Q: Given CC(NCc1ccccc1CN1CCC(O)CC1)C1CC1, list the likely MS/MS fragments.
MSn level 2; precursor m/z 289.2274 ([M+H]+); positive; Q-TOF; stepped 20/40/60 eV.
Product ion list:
69.070;2, 77.039;7, 79.055;6, 91.055;2, 93.070;4, 103.054;5, 105.070;75, 120.081;21, 132.081;3, 188.144;13, 204.139;100, 289.228;39
CCS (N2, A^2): 169.1
